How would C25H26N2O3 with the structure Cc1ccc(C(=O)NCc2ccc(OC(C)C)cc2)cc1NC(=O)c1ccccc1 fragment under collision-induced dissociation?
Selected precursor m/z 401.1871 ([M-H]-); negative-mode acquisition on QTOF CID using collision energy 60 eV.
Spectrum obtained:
104.0508/30
118.0304/3
120.0465/32
131.0377/3
132.0455/6
181.0893/3
191.0749/24
208.0767/4
209.0848/100
Collision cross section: 213.3
